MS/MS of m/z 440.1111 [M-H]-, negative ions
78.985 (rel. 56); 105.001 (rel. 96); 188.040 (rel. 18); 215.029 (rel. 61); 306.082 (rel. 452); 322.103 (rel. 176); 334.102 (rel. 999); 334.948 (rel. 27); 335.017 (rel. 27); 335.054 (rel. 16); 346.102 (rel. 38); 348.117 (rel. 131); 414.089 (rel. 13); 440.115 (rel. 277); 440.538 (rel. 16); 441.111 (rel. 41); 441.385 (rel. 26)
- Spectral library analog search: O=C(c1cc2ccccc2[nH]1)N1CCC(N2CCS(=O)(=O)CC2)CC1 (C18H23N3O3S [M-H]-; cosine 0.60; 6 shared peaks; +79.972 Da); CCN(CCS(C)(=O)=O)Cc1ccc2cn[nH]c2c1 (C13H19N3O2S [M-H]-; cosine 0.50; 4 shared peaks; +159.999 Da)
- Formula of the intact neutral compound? C22H23N3O3S2
- What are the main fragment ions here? 334.102 C19H16N3OS-; 322.103 C18H16N3OS-; 306.082 C18H14N2OS-
- Which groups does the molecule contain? amide; sulfone; tertiary amine; benzene ring; thiazole
- Any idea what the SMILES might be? S1(=O)(=O)CCN(Cc2cccc(C(=O)Nc3ccc4nc(C5CC5)sc4c3)c2)CC1
- Name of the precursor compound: N-(2-cyclopropyl-1,3-benzothiazol-6-yl)-3-[(1,1-dioxo-1lambda6-thiomorpholin-4-yl)methyl]benzamide
- Instrument: Bruker timsTOF Pro 2
- Collision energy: 40 eV
- CCS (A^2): 238.0
